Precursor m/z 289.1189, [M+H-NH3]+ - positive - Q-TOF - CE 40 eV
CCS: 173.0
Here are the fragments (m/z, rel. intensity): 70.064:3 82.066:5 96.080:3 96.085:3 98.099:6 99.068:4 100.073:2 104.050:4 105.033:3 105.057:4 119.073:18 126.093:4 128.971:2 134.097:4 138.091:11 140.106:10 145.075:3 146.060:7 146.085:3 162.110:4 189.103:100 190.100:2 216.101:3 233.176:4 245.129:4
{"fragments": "245.129 C14H17N2O2+, 189.103 C11H13N2O+, 146.060 C9H8NO+, 138.091 C8H12NO+, 119.073 C8H9N+, 105.057 C7H7N+, 99.068 C5H9NO+, 82.066 C5H8N+", "diagnostic_ions": "105.033 = benzoyl", "formula": "C15H19N3O4", "rdbe": "8", "groups": "carboxylic acid; amide; aniline nitrogen; benzene ring; piperazine", "smiles": "CC(C(=O)O)C(=O)N1CCN(c2ccc(C(N)=O)cc2)CC1"}
